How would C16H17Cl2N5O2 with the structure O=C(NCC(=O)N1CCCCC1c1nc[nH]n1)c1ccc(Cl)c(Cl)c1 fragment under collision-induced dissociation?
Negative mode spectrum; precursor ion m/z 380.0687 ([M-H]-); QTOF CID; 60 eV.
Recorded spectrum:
[68.026,0.03] = C2H2N3-
[81.034,0.03] = C5H5O-
[82.041,0.03] = C3H4N3-
[99.020,0.19] = C3H3N2O2-
[107.048,0.14] = C7H7O-
[118.042,0.06] = C6H4N3-
[122.072,0.05] = C6H8N3-
[134.073,0.09] = C7H8N3-
[144.961,0.03] = C6H3Cl2-
[149.084,0.05]
[151.099,1.00] = C7H11N4-
[183.974,0.11] = C8H4Cl2N-
CCS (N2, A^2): 185.9
